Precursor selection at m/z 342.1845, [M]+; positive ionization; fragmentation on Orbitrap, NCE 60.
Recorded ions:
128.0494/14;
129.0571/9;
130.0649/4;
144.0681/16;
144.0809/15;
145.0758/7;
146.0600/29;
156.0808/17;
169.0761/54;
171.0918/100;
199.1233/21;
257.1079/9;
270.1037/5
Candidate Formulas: C19H31FS2 (-0.2 ppm), C22H22N4 (+1.8 ppm), C14H23F5N4 (+2.2 ppm), C12H20F2N10 (+2.9 ppm); 22 CHNOPSFCl formulas within 5 ppm
Formula: C22H22N4
Fragments: 171.0918 C11H11N2+, 169.0761 C11H9N2+, 156.0808 C11H10N+, 144.0681 C9H8N2+, 128.0494 C9H6N+
Smiles: c1cccc2c1ccc(=NN=c1ccc3ccccc3n1CC)n2CC
